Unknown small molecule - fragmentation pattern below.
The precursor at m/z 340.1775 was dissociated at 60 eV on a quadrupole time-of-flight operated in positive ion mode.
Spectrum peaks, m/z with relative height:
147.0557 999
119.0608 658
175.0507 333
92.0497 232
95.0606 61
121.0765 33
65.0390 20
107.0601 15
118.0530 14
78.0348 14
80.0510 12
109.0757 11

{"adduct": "[M+H]+", "formula": "C18H21N5O2", "smiles": "Cn1nccc1C1CCN(C(=O)c2ccc3c(c2)[nH]c(=O)n3C)CC1"}
